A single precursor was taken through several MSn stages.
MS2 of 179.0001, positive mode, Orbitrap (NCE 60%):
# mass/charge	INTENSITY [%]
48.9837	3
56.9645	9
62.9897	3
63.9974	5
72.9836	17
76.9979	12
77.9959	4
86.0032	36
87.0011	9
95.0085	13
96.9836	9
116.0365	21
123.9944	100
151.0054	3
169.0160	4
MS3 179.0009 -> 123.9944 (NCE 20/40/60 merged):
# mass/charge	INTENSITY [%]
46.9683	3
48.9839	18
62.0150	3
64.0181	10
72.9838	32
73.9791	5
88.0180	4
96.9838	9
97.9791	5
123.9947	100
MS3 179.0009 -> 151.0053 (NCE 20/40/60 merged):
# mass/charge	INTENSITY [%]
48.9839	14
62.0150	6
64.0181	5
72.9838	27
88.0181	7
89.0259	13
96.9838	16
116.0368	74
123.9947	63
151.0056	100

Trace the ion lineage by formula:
C8H4ClN2O+ -(C2HNO)-> C6H3ClN+
C8H4ClN2O+ -(CO)-> C7H4ClN2+
Adduct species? [M+H-H2O]+
Provide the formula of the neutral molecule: C8H5ClN2O2
Best-matching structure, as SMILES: O=C(O)c1ncn2cc(Cl)ccc12
